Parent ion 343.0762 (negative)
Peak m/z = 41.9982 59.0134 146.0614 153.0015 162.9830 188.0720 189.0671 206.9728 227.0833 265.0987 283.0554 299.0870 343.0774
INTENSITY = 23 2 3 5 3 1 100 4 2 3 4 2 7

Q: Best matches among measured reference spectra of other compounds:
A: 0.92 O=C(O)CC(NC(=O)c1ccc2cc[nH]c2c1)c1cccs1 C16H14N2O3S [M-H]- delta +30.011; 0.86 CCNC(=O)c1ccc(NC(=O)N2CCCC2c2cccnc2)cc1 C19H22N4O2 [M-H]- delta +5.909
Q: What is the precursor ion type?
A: [M-H]-
Q: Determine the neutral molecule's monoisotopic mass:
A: 344.0831
Q: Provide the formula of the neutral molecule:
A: C17H16N2O4S
Q: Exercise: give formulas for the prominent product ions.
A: 283.0554 C15H11N2O2S-, 189.0671 C10H9N2O2-, 153.0015 C7H5O2S-, 41.9982 CNO-
Q: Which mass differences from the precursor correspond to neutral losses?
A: C2H4O2 (acetic acid) to 283.0554
Q: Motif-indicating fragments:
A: 41.9982 = cyanate
Q: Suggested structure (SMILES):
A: O=C(O)CC(NC(=O)c1ccc2c(c1)CCC(=O)N2)c1cccs1
Q: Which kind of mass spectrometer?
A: Orbitrap ID-X
Q: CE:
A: NCE 30%
